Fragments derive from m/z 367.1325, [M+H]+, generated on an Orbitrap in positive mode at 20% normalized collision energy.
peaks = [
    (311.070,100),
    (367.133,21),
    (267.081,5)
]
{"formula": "C17H20ClFN4O2", "fragments": "311.070 C13H13ClFN4O2+, 267.081 C12H13ClFN4+", "smiles": "c1c(Cl)cc(F)c2ncnc(N3CCN(C(=O)OC(C)(C)C)CC3)c12"}
